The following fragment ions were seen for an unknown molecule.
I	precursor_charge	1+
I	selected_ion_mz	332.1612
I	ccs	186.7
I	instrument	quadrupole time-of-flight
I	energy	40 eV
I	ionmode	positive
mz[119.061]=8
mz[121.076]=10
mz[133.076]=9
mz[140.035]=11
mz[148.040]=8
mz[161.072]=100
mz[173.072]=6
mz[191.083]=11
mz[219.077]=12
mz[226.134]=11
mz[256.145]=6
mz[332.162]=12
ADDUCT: [M+H]+
PRECURSOR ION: C17H22N3O4+
FRAGMENTS: 226.134 C14H16N3+; 219.077 C11H11N2O3+; 191.083 C10H11N2O2+; 161.072 C9H9N2O+; 140.035 C6H6NO3+
FORMULA: C17H21N3O4
GROUPS: amide; lactam; pyridine; morpholine; pyrrolidine
NAME: rac-(5R,6S)-4-methyl-6-{2-oxa-6-azaspiro[3.4]octane-6-carbonyl}-5-(pyridin-3-yl)morpholin-3-one
SMILES: CN1C(=O)COC(C(=O)N2CCC3(COC3)C2)C1c1cccnc1
